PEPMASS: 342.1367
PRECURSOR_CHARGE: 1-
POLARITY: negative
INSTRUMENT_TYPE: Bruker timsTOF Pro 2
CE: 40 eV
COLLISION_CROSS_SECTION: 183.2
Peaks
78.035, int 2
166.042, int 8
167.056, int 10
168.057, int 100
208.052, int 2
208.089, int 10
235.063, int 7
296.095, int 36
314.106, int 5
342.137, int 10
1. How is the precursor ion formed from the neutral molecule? [M-H]-
2. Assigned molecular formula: C20H17N5O
3. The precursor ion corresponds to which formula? C20H16N5O-
4. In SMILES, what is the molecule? N#Cc1cnc2ccccc2c1NC1CCN(C(=O)c2cccnc2)C1
